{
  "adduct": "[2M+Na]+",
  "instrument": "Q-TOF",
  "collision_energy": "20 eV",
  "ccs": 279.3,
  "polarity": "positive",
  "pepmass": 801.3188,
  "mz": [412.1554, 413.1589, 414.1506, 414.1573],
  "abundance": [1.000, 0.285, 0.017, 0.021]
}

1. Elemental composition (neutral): C22H20FN5O
2. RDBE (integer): 15
